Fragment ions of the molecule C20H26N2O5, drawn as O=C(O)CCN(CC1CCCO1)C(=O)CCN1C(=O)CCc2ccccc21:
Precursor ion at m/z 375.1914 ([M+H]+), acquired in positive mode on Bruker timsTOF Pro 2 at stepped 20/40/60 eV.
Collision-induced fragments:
[114.092,0.06]; [115.054,0.03]; [117.058,0.07]; [130.065,0.02]; [132.081,0.94]
[148.076,0.11]; [160.076,0.81]; [168.102,0.05]; [174.113,0.05]; [202.087,1.00]
[210.113,0.06]; [228.123,0.15]; [375.192,0.14]
